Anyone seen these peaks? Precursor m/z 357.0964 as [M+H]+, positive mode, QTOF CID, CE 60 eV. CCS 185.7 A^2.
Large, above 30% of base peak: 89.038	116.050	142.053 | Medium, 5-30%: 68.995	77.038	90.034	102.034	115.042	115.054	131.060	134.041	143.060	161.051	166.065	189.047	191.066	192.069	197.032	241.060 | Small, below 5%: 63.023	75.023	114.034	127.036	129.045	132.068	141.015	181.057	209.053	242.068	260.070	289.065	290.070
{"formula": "C18H11F3N4O", "groups": "benzene ring, pyrazole, pyrimidine, trifluoromethyl", "name": "4-[4-(1H-pyrazol-1-yl)phenoxy]-2-(trifluoromethyl)quinazoline", "smiles": "FC(F)(F)c1nc(Oc2ccc(-n3cccn3)cc2)c2ccccc2n1"}
